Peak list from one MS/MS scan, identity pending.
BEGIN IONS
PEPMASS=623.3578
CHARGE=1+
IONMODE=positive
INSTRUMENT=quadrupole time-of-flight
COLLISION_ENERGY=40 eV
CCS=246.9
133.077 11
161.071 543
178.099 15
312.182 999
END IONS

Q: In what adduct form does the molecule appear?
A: [2M+H]+
Q: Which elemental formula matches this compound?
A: C17H21N5O
Q: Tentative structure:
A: O=C(c1ccc(NC2CC2)nc1)N1CCCC(c2ccn[nH]2)C1
